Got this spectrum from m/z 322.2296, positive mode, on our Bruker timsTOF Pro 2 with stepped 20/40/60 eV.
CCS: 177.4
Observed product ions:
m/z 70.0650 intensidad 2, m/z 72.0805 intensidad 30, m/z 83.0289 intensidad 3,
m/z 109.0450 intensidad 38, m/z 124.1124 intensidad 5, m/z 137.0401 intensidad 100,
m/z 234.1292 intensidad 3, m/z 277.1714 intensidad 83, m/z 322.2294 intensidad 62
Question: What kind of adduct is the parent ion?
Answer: [M+H]+
Question: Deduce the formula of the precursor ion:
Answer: C18H29FN3O+
Question: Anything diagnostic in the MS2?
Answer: 109.0450 = fluorobenzyl
Question: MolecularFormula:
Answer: C18H28FN3O
Question: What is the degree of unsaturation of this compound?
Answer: 6
Question: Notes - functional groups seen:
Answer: amide, tertiary amine, benzene ring, piperidine, aryl fluoride
Question: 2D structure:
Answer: Cc1cc(F)ccc1C(=O)NCC1CCN(CCN(C)C)CC1
